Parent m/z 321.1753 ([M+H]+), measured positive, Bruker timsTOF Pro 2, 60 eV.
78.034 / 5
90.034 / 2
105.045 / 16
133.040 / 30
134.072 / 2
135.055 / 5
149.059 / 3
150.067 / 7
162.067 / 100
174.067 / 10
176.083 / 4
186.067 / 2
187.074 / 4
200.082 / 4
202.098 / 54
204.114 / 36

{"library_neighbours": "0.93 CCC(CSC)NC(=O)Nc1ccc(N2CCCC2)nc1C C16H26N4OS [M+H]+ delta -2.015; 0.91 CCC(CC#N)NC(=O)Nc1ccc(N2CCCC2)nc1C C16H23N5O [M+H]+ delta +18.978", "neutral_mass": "320.1671", "formula": "C16H24N4OS", "smiles": "Cc1nc(N2CCCC2)ccc1NC(=O)N(C)C1CCSC1"}
